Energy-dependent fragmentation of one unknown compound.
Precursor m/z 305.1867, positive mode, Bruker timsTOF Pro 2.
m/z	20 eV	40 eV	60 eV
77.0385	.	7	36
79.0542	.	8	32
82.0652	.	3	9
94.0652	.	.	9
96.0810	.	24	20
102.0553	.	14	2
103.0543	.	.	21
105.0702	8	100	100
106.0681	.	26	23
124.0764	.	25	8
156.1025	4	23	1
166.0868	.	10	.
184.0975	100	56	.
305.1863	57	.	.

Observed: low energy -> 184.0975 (C9H14NO3+) base peak; high energy -> 105.0702 (C8H9+) base peak.
1. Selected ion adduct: [M+H]+
2. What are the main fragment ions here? 184.0975 C9H14NO3+, 156.1025 C8H14NO2+, 124.0764 C7H10NO+, 105.0702 C8H9+, 103.0543 C8H7+, 102.0553 C4H8NO2+, 96.0810 C6H10N+, 79.0542 C6H7+
3. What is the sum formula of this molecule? C17H24N2O3
4. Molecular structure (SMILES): COC(=O)CN1CCC(C(=O)NCc2ccc(C)cc2)CC1
5. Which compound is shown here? methyl 2-(4-{[(4-methylphenyl)methyl]carbamoyl}piperidin-1-yl)acetate
